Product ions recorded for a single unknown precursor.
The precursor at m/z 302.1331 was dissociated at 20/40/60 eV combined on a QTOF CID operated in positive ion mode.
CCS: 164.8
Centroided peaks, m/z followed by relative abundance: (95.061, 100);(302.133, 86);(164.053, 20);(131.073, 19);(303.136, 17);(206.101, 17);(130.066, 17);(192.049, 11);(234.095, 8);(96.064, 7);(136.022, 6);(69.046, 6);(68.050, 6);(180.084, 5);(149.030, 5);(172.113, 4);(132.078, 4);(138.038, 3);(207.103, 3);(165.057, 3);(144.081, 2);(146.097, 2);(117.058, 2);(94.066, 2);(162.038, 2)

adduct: [M+H]+
formula: C16H19N3OS
smiles: c1ccc2c(c1)SC(C)CCN2C(=O)C(C)n1cccn1
name: 1-(2-methyl-2,3,4,5-tetrahydro-1,5-benzothiazepin-5-yl)-2-(1H-pyrazol-1-yl)propan-1-one
